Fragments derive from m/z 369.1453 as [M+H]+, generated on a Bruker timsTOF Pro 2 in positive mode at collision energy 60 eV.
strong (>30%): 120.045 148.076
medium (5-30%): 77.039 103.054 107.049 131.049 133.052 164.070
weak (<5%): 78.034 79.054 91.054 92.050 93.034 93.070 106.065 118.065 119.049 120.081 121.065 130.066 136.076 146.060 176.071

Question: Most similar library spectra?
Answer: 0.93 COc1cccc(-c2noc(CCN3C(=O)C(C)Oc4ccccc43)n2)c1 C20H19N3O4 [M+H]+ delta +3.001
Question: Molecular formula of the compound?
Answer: C20H20N2O5
Question: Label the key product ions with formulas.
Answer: 164.070 C9H10NO2+; 148.076 C9H10NO+; 133.052 C8H7NO+; 131.049 C9H7O+; 120.045 C7H6NO+; 107.049 C7H7O+; 103.054 C8H7+; 77.039 C6H5+
Question: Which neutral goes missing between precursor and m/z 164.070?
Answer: C11H11NO3
Question: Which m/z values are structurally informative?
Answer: 77.039 = phenyl
Question: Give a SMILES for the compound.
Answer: CC1Oc2ccccc2N(CCC(=O)NC(C(=O)O)c2ccccc2)C1=O
